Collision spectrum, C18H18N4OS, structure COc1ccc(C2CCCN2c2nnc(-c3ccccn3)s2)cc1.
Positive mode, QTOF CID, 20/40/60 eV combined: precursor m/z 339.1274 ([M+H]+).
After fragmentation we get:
low abundance [below 5%]: m/z 103.0553; 105.0710; 107.0501; 119.0503; 145.0654; 162.0132; 191.0395
less abundant [5-30%]: m/z 91.0555; 121.0658; 128.0629; 129.0708; 131.0502; 146.0736
abundant [above 30% of base peak]: m/z 161.0970; 231.0707; 339.1283
